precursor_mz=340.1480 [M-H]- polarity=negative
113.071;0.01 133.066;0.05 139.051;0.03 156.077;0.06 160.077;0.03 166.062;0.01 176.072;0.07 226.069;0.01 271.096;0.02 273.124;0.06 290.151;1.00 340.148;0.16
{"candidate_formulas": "C16H21F2N3O3 (+0.5 ppm), C16H24FN3O2S (-6.0 ppm), C22H19N3O (+7.2 ppm); 44 CHNOPSFCl formulas within 10 ppm", "formula": "C16H21F2N3O3", "fragments": "290.151 C15H20N3O3-; 273.124 C15H17N2O3-; 176.072 C10H10NO2-; 156.077 C6H10N3O2-; 133.066 C9H9O-", "smiles": "CCC(NC(=O)N1CCN(C)C(=O)C1)c1ccccc1OC(F)F", "instrument": "Bruker timsTOF Pro 2", "collision_energy": "20 eV", "ccs": "177.2"}
